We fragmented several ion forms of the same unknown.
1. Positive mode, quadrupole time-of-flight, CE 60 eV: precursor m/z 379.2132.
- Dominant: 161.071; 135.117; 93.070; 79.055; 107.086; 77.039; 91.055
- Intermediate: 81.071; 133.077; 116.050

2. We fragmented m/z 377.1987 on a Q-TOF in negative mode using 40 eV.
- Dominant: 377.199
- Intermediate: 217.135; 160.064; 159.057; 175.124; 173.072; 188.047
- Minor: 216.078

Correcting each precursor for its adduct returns 378.2059 from 379.2132 as [M+H]+, 378.2060 from 377.1987 as [M-H]-.
formula	C22H26N4O2
fragments	from the [M+H]+ precursor, 161.071 C9H9N2O+; 135.117 C10H15+; 107.086 C8H11+; 93.070 C7H9+; 79.055 C6H7+
smiles	Cc1[nH]c(=O)c(C#N)c(C)c1CCc1nc(C23CC4CC(CC(C4)C2)C3)no1
name	5-{2-[3-(adamantan-1-yl)-1,2,4-oxadiazol-5-yl]ethyl}-4,6-dimethyl-2-oxo-1,2-dihydropyridine-3-carbonitrile
